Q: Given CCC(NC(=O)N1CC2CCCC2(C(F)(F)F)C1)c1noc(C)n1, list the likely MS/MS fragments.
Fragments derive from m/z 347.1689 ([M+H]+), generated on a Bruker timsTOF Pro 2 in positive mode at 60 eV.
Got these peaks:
180.100/515 (C8H13F3N+)
163.073/999 (C8H10F3+)
143.067/627 (C8H9F2+)
141.051/419 (C8H7F2+)
135.042/467 (C6H6F3+)
123.061/967 (C8H8F+)
115.036/848 (C6H5F2+)
79.055/385 (C6H7+)
